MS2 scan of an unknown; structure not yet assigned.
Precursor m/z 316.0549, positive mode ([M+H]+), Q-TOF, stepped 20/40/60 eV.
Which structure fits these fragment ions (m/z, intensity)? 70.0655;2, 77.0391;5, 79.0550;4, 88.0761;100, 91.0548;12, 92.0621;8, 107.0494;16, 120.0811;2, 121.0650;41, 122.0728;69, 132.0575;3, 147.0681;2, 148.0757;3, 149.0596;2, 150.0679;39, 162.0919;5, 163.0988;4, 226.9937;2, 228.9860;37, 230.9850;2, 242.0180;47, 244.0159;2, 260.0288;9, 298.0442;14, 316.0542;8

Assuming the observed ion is [M+H]+, M is 316.0549 - 1.0073 = 315.0476 Da.
Allowing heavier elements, C13H18BrNO3 fits at +2.0 ppm (RDBE 5).
Interpretation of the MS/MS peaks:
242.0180 C10H13BrNO+, loss of C3H6O2
150.0679 C9H10O2+, loss of C4H9BrNO
122.0728 C8H10O+, loss of C5H9BrNO2
121.0650 C8H9O+, loss of C5H10BrNO2
88.0761 C4H10NO+, loss of C9H9BrO2
Here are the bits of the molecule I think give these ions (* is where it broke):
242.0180 *CC(c1cc(OC)ccc1Br)N(*)C
150.0679 *c1ccc(OC)cc1C(*)CO
88.0761 *N(C)C(=O)CC
It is N-[1-(2-bromo-5-methoxyphenyl)-2-hydroxyethyl]-N-methylpropanamide, C13H18BrNO3; SMILES string CCC(=O)N(C)C(CO)c1cc(OC)ccc1Br.
